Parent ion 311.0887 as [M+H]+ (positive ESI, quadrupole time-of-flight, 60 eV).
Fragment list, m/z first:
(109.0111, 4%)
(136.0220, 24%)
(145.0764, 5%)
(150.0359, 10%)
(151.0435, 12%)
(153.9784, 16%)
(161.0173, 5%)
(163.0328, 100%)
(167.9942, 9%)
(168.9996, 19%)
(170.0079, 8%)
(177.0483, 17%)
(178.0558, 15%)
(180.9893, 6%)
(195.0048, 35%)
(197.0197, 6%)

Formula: C14H18N2O2S2
Smiles: Cc1sc2ncnc(SCC(=O)OC(C)(C)C)c2c1C
Name: tert-butyl 2-({5,6-dimethylthieno[2,3-d]pyrimidin-4-yl}sulfanyl)acetate
